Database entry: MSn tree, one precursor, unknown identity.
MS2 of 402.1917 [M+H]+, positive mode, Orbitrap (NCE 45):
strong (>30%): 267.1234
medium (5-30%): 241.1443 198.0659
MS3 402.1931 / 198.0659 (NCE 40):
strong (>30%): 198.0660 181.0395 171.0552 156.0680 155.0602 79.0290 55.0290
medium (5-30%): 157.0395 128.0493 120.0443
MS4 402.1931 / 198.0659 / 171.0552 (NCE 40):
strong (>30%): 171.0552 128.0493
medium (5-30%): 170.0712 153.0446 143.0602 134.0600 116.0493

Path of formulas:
C23H24N5O2+, minus C12H16N2O gives C11H8N3O+, minus CHN gives C10H7N2O+
1. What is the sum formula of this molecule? C23H23N5O2
2. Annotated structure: c1ccc(NC(=O)Nc2cccc(-c3ccc(N4CCCC4)nn3)c2)cc1C(C)=O
3. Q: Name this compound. 3-(3-ACETYLPHENYL)-1-{3-[6-(PYRROLIDIN-1-YL)PYRIDAZIN-3-YL]PHENYL}UREA
